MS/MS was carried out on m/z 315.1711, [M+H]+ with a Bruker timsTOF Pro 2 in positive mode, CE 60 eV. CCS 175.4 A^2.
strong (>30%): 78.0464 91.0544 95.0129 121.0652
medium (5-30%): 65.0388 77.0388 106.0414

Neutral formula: C18H22N2O3. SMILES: c1cc(CNC2CCN(C(=O)c3ccoc3)CC2)cc(OC)c1.
